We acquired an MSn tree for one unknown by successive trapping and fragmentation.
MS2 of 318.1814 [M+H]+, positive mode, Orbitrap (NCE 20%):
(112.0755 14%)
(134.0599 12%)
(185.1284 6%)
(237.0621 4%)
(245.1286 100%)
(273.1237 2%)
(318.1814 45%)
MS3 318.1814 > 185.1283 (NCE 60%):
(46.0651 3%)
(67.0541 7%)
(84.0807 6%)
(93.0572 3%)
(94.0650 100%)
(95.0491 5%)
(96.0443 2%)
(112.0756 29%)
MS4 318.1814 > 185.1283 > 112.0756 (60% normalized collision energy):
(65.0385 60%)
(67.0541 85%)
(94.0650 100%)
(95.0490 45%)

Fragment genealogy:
C17H24N3O3+ -(C8H7NO)-> C9H17N2O2+ -(C3H7NO)-> C6H10NO+
What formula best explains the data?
C17H23N3O3
Enter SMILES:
CN(C)C(=O)C1CC2OCCC2N1C(=O)CCc1cccnc1
